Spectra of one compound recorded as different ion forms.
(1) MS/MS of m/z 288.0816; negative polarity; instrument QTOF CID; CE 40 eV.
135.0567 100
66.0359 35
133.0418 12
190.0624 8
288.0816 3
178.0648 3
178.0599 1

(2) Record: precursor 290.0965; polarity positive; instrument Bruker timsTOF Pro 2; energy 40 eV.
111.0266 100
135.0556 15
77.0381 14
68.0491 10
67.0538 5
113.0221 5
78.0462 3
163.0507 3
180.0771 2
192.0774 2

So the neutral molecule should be 289.0889 from 288.0816 as [M-H]-; 289.0892 from 290.0965 as [M+H]+.
{"formula": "C14H15N3O2S", "fragments": "from the [M-H]- precursor, 190.0624 C9H8N3O2-; 135.0567 C7H7N2O-; 133.0418 C7H5N2O-", "smiles": "O=C(NCCc1ccsc1)c1cc(=O)[nH]c(C2CC2)n1"}
